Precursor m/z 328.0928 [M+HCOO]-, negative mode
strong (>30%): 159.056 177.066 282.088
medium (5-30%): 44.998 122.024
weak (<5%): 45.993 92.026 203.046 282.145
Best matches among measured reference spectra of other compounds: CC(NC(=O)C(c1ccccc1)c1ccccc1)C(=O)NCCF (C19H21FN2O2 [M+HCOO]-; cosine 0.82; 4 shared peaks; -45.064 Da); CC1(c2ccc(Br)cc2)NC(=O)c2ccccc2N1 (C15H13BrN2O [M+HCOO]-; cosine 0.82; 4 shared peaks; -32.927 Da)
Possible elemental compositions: C10H22ClN3S2 (+0.8 ppm), C7H14F5N3O3 (-3.3 ppm), C15H13N3O3 (-3.9 ppm), C9H18ClN3O5 (+3.9 ppm); 16 CHNOPSFCl formulas within 5 ppm
From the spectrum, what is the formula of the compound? C15H13N3O3
IHD? 11
Identify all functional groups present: lactam; aniline nitrogen; nitro; benzene ring
Inferred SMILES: CN1C(=O)c2ccccc2NC1c1ccc([N+](=O)[O-])cc1
MS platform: Orbitrap ID-X
Collision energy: NCE 15
